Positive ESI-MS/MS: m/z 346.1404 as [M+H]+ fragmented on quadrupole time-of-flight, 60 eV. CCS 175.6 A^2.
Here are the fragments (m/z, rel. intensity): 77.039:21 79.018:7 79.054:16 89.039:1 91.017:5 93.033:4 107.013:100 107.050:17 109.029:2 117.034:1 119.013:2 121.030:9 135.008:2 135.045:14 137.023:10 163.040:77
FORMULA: C17H19N3O5
RDBE: 10
GROUPS: amide; benzene ring; morpholine
SMILES: O1CCOc2cccc(C(=O)N3CC(C)OC(c4nnc(C)o4)C3)c21
NAME: (2R,6R)-4-(2,3-dihydro-1,4-benzodioxine-5-carbonyl)-2-methyl-6-(5-methyl-1,3,4-oxadiazol-2-yl)morpholine
